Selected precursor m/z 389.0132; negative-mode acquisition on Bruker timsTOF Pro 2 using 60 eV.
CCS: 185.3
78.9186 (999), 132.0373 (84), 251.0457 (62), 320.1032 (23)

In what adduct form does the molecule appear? [M-H]-
Assigned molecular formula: C17H15BrN2O4
Any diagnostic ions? 78.9186 = bromide
Give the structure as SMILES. c1(C(=O)Nc2cc3c(cc2Br)NC(=O)CO3)ccccc1OCC
Name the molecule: N-(6-bromo-3-oxo-3,4-dihydro-2H-1,4-benzoxazin-7-yl)-2-ethoxybenzamide
